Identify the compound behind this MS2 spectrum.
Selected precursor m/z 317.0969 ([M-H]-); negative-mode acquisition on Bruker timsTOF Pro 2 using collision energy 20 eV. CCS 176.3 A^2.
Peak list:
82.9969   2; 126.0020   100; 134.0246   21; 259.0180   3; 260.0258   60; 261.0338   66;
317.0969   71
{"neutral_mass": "318.1038", "precursor_ion": "C16H17N2O3S-", "fragments": "261.0338 C12H9N2O3S-, 260.0258 C12H8N2O3S-, 126.0020 C5H4NOS-", "formula": "C16H18N2O3S", "groups": "amide; benzene ring; thiophene", "name": "N2-[2-(tert-butoxy)phenyl]thiophene-2,4-dicarboxamide", "smiles": "c1(NC(=O)c2cc(C(N)=O)cs2)ccccc1OC(C)(C)C"}
